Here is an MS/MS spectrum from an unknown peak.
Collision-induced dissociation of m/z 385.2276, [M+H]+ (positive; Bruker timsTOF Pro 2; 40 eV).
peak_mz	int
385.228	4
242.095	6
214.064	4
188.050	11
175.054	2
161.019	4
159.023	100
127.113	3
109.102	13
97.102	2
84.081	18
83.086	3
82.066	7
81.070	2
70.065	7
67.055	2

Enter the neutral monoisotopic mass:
384.2195
What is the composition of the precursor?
C18H33N4O3S+
Label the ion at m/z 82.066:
C5H8N+
What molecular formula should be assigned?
C18H32N4O3S
Compound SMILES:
S(=O)(=O)(c1c(C)n[nH]c1C)N1CCC(NCC2CCOC2C(C)C)CC1
